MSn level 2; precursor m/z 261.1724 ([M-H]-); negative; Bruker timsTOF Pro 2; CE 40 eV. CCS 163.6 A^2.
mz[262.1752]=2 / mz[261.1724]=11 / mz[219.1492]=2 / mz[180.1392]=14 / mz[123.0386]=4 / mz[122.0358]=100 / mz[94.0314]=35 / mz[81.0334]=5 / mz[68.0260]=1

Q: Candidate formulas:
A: C14H22N4O (+1.2 ppm), C14H30S2 (+3.0 ppm), C11H23FN4O2 (-3.2 ppm), C12H27N2O2P (-5.1 ppm); 7 CHNOPSFCl formulas within 10 ppm
Q: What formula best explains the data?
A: C14H22N4O
Q: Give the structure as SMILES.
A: CC1(C)CN(C(=O)CCc2c[nH]nn2)C2CCCC21
